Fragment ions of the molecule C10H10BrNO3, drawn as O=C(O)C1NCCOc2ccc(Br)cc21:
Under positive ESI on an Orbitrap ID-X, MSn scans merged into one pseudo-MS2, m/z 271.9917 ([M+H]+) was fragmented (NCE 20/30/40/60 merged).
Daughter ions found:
S, above 30% of base peak: m/z 225.986 [C9H9BrNO+]
M, 5-30%: m/z 44.049 [C2H6N+] 118.041 [C8H6O+] 118.065 [C8H8N+] 120.057 [C8H8O+] 146.060 [C9H8NO+] 208.960 [C9H6BrO+] 271.992 [C10H11BrNO3+]
W, below 5%: m/z 91.054 [C7H7+] 102.046 [C8H6+] 130.041 [C9H6O+] 147.068 [C9H9NO+]
